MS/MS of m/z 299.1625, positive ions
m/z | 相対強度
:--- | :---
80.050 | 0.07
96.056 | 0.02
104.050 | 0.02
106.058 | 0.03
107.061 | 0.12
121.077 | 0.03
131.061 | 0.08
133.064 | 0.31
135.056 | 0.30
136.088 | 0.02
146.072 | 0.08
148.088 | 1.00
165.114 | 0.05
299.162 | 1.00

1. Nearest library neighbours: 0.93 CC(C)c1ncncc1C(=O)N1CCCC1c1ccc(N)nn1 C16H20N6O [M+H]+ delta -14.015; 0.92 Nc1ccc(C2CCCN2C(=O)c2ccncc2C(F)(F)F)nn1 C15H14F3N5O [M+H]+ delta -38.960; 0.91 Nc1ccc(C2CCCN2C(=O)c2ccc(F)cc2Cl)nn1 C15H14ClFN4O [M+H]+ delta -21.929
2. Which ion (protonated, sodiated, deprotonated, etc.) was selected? [M+H]+
3. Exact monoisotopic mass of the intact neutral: 298.1542
4. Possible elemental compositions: C15H18N6O (+3.4 ppm), C11H24ClFN4O2 (-6.6 ppm), C10H18F4N6 (+7.8 ppm), C12H24F2N2O2S (+8.6 ppm); 29 CHNOPSFCl formulas within 10 ppm
5. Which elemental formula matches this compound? C15H18N6O
6. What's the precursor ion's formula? C15H19N6O+
7. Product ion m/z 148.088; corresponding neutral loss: C7H9N3O
8. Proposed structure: Nc1ccc(C2CCCN2C(=O)c2cnc(C)nc2C)nn1
9. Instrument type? Bruker timsTOF Pro 2
10. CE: stepped 20/40/60 eV
11. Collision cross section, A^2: 173.3
